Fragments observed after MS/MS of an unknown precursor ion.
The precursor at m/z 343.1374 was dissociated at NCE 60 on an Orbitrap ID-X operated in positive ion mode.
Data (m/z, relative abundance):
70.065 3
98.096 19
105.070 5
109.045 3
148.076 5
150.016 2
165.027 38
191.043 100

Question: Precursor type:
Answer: [M+H]+
Question: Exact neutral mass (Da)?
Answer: 342.1304
Question: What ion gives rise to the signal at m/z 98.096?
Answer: C6H12N+
Question: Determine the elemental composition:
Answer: C15H17F3N4O2
Question: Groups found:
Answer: amide; nitrile; trifluoromethyl
Question: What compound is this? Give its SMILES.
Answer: C1CCC(C#N)(NC(=O)C(C)n2nc(C(F)(F)F)ccc2=O)CC1
Question: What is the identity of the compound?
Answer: N-(1-cyanocyclohexyl)-2-[6-oxo-3-(trifluoromethyl)-1,6-dihydropyridazin-1-yl]propanamide
